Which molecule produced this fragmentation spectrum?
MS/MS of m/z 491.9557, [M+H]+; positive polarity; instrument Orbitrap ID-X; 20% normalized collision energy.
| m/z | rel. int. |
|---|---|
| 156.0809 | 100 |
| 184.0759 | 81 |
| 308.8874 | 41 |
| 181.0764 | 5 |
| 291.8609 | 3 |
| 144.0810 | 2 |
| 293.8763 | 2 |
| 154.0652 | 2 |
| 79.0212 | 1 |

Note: [M+H]+ assumed; M = 491.9557 - 1.0073 = 490.9484 Da.
Allowing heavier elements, C19H15Br2N3O3 fits at +0.8 ppm (RDBE 13).
Formulas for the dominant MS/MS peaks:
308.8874 C7H7Br2N2O2+, loss of C12H9NO
184.0759 C12H10NO+, loss of C7H6Br2N2O2
181.0764 C12H9N2+, loss of C7H7Br2NO3
156.0809 C11H10N+, loss of C8H6Br2N2O3
Which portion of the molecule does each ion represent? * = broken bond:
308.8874 *NN=Cc1cc(Br)c(O)c(Br)c1O
184.0759 *C(=O)CNc1ccc2ccccc2c1
156.0809 *CNc1ccc2ccccc2c1
Result: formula C19H15Br2N3O3, SMILES O=C(CNc1ccc2ccccc2c1)NN=Cc1cc(Br)c(O)c(Br)c1O
